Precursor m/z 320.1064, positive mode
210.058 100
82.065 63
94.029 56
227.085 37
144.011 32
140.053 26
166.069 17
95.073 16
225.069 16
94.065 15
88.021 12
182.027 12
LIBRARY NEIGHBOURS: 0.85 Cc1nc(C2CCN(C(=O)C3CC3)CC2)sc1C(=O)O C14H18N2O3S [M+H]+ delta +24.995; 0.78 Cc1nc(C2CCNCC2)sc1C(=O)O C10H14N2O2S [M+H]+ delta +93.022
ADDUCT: [M+H]+
FORMULA: C15H17N3O3S
PRECURSOR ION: C15H18N3O3S+
FRAGMENTS: 227.085 C10H15N2O2S+; 210.058 C10H12NO2S+; 144.011 C5H6NO2S+; 94.029 C5H4NO+; 82.065 C5H8N+
GROUPS: carboxylic acid, amide, piperidine, thiazole
SMILES: Cc1nc(C2CCN(C(=O)c3ccc[nH]3)CC2)sc1C(=O)O
INSTRUMENT: Orbitrap ID-X
COLLISION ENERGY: NCE 60%
